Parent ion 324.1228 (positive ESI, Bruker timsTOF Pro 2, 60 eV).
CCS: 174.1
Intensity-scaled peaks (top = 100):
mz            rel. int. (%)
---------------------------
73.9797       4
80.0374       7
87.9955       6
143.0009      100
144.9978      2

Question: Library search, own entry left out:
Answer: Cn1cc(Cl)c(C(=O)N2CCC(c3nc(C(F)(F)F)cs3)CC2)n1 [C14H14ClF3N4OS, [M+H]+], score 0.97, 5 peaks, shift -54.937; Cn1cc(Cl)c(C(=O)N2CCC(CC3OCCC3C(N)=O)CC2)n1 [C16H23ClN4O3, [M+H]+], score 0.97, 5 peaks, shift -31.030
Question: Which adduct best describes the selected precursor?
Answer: [M+H]+
Question: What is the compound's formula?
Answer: C14H18ClN5O2
Question: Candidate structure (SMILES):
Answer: Cn1cc(OC2CCCC2NC(=O)c2nn(C)cc2Cl)cn1
